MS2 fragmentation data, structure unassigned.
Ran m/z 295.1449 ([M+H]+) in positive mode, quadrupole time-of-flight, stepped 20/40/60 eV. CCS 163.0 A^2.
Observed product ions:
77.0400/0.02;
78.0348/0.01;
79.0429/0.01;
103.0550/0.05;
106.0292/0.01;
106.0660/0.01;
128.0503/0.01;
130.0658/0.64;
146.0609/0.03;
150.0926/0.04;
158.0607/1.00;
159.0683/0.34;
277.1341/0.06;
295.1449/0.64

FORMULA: C18H18N2O2
SMILES: OCCc1ccc(NCc2ccc(-c3cccnc3)o2)cc1
